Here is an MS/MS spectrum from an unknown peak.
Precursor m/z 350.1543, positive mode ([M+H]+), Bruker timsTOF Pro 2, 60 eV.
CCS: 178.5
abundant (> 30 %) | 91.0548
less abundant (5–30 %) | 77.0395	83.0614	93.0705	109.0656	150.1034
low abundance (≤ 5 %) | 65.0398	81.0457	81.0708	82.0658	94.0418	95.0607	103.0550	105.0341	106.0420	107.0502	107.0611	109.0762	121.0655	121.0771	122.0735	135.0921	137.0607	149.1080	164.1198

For [M+H]+ the neutral molecule weighs 350.1543 - 1.0073 = 349.1470.
Got 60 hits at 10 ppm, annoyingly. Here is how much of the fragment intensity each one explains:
C10H23N9OS2 +0.9 ppm, 100%
C12H18F3N7O2 -1.1 ppm, 100%
C17H23N3O3S +2.9 ppm, 100%
C15H20FN7S -4.2 ppm, 100%
C14H21F2N3O5 +6.0 ppm, 100%
Candidates C17H23N3O3S and C10H23N9OS2 share identical fragment coverage; final call C17H23N3O3S (+2.9 ppm, RDBE 8).
Observed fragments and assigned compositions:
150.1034 C8H12N3+, loss of C9H12O3S
93.0705 C7H9+, loss of C10H15N3O3S
91.0548 C7H7+, loss of C10H17N3O3S
83.0614 C4H7N2+, loss of C13H17NO3S
77.0395 C6H5+, loss of C11H19N3O3S; phenyl
Annotation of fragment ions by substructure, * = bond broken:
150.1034 *N1CCCCC1c1ccnn1*
93.0705 *c1ccc(C)cc1*
91.0548 *c1ccc(C)cc1*
83.0614 *c1ccnn1C
Formula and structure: C17H23N3O3S; c1cc(C2CCCCN2S(=O)(=O)c2cc(C)ccc2OC)n(C)n1
